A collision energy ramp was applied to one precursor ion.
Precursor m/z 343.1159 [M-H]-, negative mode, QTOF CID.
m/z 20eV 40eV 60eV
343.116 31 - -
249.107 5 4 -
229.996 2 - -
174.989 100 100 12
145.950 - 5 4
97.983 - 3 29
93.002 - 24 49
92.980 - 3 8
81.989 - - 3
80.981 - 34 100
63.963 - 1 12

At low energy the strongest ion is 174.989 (C6H7O2S2-), but at high energy 80.981 (C4HS-) outgrows it.
Question: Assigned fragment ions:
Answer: 174.989 C6H7O2S2-, 93.002 C2H5O2S-, 80.981 C4HS-, 63.963 O2S-
Question: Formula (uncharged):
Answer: C15H24N2O3S2
Question: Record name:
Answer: N-{[5-(ethanesulfonyl)thiophen-2-yl]methyl}-2-methylazepane-1-carboxamide
Question: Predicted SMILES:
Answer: C(C)S(=O)(=O)c1ccc(CNC(=O)N2CCCCCC2C)s1
